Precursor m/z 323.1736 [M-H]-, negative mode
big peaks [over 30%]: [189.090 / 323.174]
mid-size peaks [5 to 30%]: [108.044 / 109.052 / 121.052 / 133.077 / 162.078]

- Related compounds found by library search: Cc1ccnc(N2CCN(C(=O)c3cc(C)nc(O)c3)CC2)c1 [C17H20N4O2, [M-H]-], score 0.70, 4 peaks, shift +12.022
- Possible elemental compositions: C8H21F5N8 (-0.2 ppm), C16H20N8 (-0.7 ppm), C15H24F4N2O (-4.9 ppm); 27 CHNOPSFCl formulas within 10 ppm
- Give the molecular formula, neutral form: C16H20N8
- Molecular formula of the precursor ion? C16H19N8-
- Structure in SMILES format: Cc1cc(N)n(-c2cc(N3CCCCC3c3ncc[nH]3)ncn2)n1
- Instrument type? Bruker timsTOF Pro 2
- Energy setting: 20/40/60 eV combined
- CCS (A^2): 180.7
